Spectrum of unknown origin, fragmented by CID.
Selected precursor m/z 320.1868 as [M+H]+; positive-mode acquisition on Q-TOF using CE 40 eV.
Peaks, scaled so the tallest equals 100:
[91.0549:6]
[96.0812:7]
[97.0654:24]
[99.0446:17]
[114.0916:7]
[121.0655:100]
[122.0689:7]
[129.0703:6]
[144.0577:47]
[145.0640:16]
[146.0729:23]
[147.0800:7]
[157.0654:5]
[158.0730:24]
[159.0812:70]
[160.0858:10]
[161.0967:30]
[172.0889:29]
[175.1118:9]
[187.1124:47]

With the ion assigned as [M+H]+, the free molecule has mass 320.1868 - 1.0073 = 319.1795.
There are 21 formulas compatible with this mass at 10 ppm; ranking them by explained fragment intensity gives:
C16H22FN5O -4.1 ppm, 93%
C18H25NO4 +3.7 ppm, 92%
C18H26ClN3 -6.3 ppm, 82%
Coverage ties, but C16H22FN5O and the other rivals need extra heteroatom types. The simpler C18H25NO4 is right (+3.7 ppm; RDBE 7).
Formulas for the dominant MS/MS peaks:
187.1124 C13H15O+, loss of C5H11NO3
172.0889 C12H12O+, loss of C6H14NO3
161.0967 C11H13O+, loss of C7H13NO3
159.0812 C11H11O+, loss of C7H15NO3
144.0577 C10H8O+, loss of C8H18NO3
121.0655 C8H9O+, loss of C10H17NO3
97.0654 C6H9O+, loss of C12H17NO3
The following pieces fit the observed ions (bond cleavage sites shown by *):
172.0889 *CC1(c2ccc(*)cc2)CCOCC1
161.0967 *c1ccc(C2(*)CCOCC2)cc1
159.0812 *c1ccc(C2(*)CCOCC2)cc1
97.0654 *CC1(*)CCOCC1
Compound: N-{[4-(4-methoxyphenyl)oxan-4-yl]methyl}oxolane-3-carboxamide. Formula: C18H25NO4. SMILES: c1(C2(CNC(=O)C3CCOC3)CCOCC2)ccc(OC)cc1.
